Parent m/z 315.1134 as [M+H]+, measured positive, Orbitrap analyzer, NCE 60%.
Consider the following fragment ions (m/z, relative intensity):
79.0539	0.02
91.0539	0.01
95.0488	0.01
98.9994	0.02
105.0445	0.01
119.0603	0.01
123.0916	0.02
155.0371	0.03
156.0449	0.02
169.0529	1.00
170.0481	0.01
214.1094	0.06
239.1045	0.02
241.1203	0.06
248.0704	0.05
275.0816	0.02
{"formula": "C15H15ClN6", "class": "Organic nitrogen compounds > Organonitrogen compounds > Amines", "smiles": "C#CCN(C)c1c(C#N)cnn1-c1nn2c(c1Cl)CCCC2", "name": "Pyraclonil"}
